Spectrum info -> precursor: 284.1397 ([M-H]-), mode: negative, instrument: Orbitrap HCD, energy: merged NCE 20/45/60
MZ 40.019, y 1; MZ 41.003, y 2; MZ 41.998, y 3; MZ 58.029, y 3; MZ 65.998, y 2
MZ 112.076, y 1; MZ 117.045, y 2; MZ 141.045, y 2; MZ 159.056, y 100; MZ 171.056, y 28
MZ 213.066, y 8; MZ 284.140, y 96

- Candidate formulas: C8H23N5O4S (-0.3 ppm), C11H20ClN7 (+0.4 ppm), C13H23ClF3N (-0.5 ppm), C16H19N3O2 (-2.6 ppm), C8H21ClFN7O (-3.6 ppm); 9 CHNOPSFCl formulas within 5 ppm
- Which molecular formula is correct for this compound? C16H19N3O2
- Which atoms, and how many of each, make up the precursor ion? C16H18N3O2-
- Product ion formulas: 213.066 C12H9N2O2-, 171.056 C10H7N2O-, 159.056 C9H7N2O-, 58.029 C2H4NO-
- Annotated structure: c12ccccc1nc(CCCC(=O)NC1CC1C)[nH]c2=O
